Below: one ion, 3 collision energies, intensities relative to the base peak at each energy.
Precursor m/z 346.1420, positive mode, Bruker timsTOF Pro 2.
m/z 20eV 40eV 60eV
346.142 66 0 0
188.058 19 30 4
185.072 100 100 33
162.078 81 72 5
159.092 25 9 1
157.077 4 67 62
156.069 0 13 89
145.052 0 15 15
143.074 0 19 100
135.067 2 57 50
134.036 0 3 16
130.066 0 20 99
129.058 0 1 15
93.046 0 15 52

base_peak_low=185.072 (C11H9N2O+); base_peak_high=143.074 (C10H9N+)
1. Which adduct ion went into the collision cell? [M+H]+
2. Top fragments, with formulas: 188.058 C8H6N5O+, 185.072 C11H9N2O+, 162.078 C7H8N5+, 159.092 C10H11N2+, 157.077 C10H9N2+, 156.069 C10H8N2+, 145.052 C7H5N4+, 143.074 C10H9N+
3. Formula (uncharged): C18H15N7O
4. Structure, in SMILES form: O=C(NCc1ccnc2ccccc12)Nc1cccnc1-n1cncn1
